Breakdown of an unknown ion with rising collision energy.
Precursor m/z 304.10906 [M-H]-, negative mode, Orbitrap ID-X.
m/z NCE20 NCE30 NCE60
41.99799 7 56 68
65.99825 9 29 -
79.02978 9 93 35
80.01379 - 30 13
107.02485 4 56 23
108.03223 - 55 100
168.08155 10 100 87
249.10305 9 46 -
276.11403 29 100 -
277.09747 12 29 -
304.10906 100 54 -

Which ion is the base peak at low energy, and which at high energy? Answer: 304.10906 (C18H14N3O2-) and 108.03223 (C5H4N2O-), respectively.
Major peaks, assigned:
277.09747 C17H13N2O2-; 276.11403 C17H14N3O-; 168.08155 C12H10N-; 108.03223 C5H4N2O-; 107.02485 C5H3N2O-; 79.02978 C4H3N2-; 41.99799 CNO-
Which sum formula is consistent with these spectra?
C18H15N3O2
Molecular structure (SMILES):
O=C(NN=Cc1ccoc1)c1cc(C2CC2)nc2ccccc12
